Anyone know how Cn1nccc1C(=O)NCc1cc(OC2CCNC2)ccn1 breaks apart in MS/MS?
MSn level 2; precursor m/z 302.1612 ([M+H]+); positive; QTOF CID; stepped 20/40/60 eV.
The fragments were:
108.0452  18 "C6H6NO+" / 109.0407  39 "C5H5N2O+" / 151.0511  2 "C7H7N2O2+" / 215.0937  16 "C11H11N4O+" / 233.1052  100 "C11H13N4O2+" / 302.1624  11 "C15H20N5O2+"
Ion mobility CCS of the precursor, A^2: 178.3
